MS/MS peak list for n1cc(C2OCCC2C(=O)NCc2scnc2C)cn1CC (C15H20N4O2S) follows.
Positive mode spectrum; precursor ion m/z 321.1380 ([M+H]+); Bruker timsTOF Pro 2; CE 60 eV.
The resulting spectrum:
68.050	2
69.033	3
80.050	3
81.045	6
85.011	48
86.006	4
87.007	2
94.065	6
100.021	8
107.060	2
109.076	3
112.022	100
113.029	38
114.018	5
155.028	31
CCS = 175.3
